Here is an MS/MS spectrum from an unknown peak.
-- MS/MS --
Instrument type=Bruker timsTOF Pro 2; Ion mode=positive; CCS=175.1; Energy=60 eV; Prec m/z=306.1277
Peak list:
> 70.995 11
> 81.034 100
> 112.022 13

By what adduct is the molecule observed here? [M+H]+
From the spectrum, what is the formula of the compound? C15H19N3O2S
Translate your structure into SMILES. Cc1nc(C)c(C(=O)N2CCN(Cc3ccco3)CC2)s1
